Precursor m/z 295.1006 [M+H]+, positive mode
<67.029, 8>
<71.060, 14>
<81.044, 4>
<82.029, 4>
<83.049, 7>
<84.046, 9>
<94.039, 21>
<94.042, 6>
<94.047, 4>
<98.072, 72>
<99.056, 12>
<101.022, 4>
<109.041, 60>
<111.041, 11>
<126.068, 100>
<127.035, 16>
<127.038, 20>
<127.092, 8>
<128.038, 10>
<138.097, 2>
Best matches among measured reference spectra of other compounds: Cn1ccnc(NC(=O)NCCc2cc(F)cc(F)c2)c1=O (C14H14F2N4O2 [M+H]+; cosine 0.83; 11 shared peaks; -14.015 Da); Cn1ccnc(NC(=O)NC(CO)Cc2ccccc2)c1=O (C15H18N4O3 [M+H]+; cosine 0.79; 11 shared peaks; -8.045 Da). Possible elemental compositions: C13H12F2N4O2 (+1.7 ppm), C15H18O4S (+2.5 ppm), C10H16F2N4O2S (-9.8 ppm); 39 CHNOPSFCl formulas within 10 ppm. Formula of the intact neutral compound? C13H12F2N4O2. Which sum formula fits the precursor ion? C13H13F2N4O2+. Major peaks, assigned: 127.035 C7H5F2+; 98.072 C4H8N3+; 94.039 C4H4N3+; 81.044 C4H5N2+; 67.029 C3H3N2+. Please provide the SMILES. Cn1ccnc(NC(=O)NCc2cc(F)ccc2F)c1=O. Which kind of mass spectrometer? Bruker timsTOF Pro 2. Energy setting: 60 eV. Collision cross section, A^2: 167.4.
